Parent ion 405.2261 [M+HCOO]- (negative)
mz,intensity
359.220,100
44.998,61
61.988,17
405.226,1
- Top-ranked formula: C18H28N6O2
- Functional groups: amide; tertiary amine; morpholine; pyrazole
- Deduced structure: Cn1cc(C(=O)Nc2cnn(CCN3CCOCC3)c2)c(C(C)(C)C)n1
- Instrument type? Orbitrap ID-X
- Which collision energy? 15% (normalized)
